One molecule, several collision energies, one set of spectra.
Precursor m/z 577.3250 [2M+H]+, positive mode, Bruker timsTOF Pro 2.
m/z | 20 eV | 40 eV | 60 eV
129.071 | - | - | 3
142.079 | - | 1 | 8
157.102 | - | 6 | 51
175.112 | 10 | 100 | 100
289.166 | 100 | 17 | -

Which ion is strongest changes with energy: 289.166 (C15H21N4O2+) at the low end, 175.112 (C12H15O+) at the high end.
Fragments	289.166 C15H21N4O2+, 175.112 C12H15O+, 157.102 C12H13+
Formula	C15H20N4O2
Smiles	CC(C)(C)Cc1ccccc1C(=O)NCc1n[nH]c(=O)[nH]1
